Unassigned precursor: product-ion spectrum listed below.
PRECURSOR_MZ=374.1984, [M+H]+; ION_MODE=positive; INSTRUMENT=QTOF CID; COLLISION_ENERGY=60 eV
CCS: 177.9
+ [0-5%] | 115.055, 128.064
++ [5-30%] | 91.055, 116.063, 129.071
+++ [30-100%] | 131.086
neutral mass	373.1903
fragments	131.086 C10H11+, 129.071 C10H9+, 116.063 C9H8+, 91.055 C7H7+
formula	C22H23N5O
groups	tertiary amine, benzene ring, pyrimidine
smiles	C1(N(C)Cc2nnc3n(C)c(=O)c4ccccc4n23)CCCc2ccccc21
